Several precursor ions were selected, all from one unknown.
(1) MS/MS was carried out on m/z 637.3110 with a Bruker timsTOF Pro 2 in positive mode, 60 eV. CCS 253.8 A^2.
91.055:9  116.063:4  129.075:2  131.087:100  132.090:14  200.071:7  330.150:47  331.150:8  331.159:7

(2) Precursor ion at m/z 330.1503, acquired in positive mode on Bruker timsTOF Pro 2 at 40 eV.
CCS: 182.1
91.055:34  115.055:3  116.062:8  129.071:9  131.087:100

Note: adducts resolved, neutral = 307.1609 from 637.3110 as [2M+Na]+; 307.1611 from 330.1503 as [M+Na]+.
{"formula": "C17H25NO2S", "fragments": "from the [M+Na]+ precursor, 131.087 C10H11+, 116.062 C9H8+, 91.055 C7H7+", "smiles": "O=S(=O)(CC1CCCCC1)NC(c1ccccc1)C1CC1"}
